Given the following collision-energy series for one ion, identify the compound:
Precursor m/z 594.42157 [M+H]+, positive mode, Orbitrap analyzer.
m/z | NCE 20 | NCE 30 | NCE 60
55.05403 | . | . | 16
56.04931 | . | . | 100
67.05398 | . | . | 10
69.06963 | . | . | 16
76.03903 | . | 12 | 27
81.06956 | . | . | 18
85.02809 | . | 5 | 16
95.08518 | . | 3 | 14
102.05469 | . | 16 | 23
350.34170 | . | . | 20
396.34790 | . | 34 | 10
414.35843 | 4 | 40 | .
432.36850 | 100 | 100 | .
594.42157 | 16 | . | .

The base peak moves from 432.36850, C24H50NO5+, at the lowest energy to 56.04931, C3H6N+, at the highest.
fragments	432.36850 C24H50NO5+; 414.35843 C24H48NO4+; 396.34790 C24H46NO3+; 350.34170 C23H44NO+; 102.05469 C4H8NO2+; 95.08518 C7H11+; 85.02809 C4H5O2+; 81.06956 C6H9+
formula	C30H59NO10
smiles	CC(O)C(CCCCCCCCCCCCCCCCC(O)C(C)NCC(=O)O)OC1OC(CO)C(O)C(O)C1O
name	2-[[3,21-dihydroxy-20-[3,4,5-trihydroxy-6-(hydroxymethyl)oxan-2-yl]oxydocosan-2-yl]amino]acetic acid
